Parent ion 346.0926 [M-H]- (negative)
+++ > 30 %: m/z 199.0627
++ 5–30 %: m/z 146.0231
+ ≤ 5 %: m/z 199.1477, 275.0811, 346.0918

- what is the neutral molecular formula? C16H12F3N5O
- Formula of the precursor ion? C16H11F3N5O-
- In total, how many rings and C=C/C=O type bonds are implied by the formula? 12
- What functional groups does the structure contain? amide, benzene ring, pyridine, trifluoromethyl
- Annotated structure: Cc1ccc(-c2nnc(NC(=O)c3ccc(C(F)(F)F)nc3)[nH]2)cc1
- Instrument: Bruker timsTOF Pro 2
- CE: 40 eV
- Collision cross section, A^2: 180.0
